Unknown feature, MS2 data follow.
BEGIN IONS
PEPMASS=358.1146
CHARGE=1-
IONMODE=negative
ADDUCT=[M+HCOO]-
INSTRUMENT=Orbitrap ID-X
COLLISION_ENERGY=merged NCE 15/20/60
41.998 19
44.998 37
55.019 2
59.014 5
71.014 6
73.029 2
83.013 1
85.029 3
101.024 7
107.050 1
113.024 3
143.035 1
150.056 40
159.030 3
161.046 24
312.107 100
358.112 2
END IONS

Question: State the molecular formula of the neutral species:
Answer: C14H19NO7
Question: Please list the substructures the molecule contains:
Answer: amide, alcohol, glycoside, benzene ring
Question: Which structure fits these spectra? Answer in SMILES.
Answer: C1(O)C(O)C(CO)OC(OC(C(N)=O)c2ccccc2)C1O
Question: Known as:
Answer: (2R)-2-phenyl-2-[(2S,3R,4S,5S,6R)-3,4,5-trihydroxy-6-(hydroxymethyl)oxan-2-yl]oxyacetamide
